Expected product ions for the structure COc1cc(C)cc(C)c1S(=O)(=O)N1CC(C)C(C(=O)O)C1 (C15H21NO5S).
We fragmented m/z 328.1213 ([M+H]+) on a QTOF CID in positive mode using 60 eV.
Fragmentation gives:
77.039,100|79.055,77|91.055,54|103.055,62|105.070,81|108.058,12|115.055,8|120.057,6|123.081,10
Collision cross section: 169.4
